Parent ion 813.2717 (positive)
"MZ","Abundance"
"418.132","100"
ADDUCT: [2M+Na]+
NEUTRAL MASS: 395.1401
FORMULA: C22H22ClN3O2
INSTRUMENT: Bruker timsTOF Pro 2
COLLISION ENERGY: 40 eV
CCS: 269.6
